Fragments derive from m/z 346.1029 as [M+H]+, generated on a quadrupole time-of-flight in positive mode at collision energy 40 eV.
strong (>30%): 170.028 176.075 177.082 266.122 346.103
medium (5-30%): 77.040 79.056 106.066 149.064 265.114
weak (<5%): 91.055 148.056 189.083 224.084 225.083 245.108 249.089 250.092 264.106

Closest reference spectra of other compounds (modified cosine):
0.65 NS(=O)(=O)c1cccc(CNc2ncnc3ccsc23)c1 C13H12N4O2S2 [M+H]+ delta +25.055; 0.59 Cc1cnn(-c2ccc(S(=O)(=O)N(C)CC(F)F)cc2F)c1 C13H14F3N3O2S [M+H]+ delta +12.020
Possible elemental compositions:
C17H16FN3O2S (+2.6 ppm), C16H18ClF2NO3 (+3.8 ppm), C14H20ClF4NS (+4.4 ppm), C13H25Cl2NO3S (+7.0 ppm), C15H15F4N3S (+9.7 ppm); 83 CHNOPSFCl formulas within 10 ppm
Identify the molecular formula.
C17H16FN3O2S
Main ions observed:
266.122 C17H15FN2+, 265.114 C17H14FN2+, 189.083 C11H10FN2+, 177.082 C10H10FN2+, 170.028 C7H8NO2S+
Write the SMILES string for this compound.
Cc1cc(NCc2cccc(S(N)(=O)=O)c2)c2cccc(F)c2n1
Which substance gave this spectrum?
3-{[(8-fluoro-2-methylquinolin-4-yl)amino]methyl}benzene-1-sulfonamide
